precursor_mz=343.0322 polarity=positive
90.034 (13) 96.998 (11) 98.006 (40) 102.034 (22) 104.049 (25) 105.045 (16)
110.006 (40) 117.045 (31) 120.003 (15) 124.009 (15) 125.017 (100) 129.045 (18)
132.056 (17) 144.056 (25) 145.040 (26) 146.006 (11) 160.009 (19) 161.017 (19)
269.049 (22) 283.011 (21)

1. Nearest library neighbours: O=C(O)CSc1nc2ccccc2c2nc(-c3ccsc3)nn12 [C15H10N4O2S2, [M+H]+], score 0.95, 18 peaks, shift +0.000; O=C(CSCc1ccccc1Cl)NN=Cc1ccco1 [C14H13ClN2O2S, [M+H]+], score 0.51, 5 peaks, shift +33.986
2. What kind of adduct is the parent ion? [M+H]+
3. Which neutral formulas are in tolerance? C14H10Cl2F2N4 (-0.4 ppm), C15H10N4O2S2 (+1.2 ppm), C12H8F6N2OS (-3.6 ppm); 140 CHNOPSFCl formulas within 10 ppm
4. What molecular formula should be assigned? C15H10N4O2S2
5. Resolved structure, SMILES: O=C(O)CSc1nc2ccccc2c2nc(-c3cccs3)nn12
6. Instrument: Bruker timsTOF Pro 2
7. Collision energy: 60 eV
8. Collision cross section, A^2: 176.8
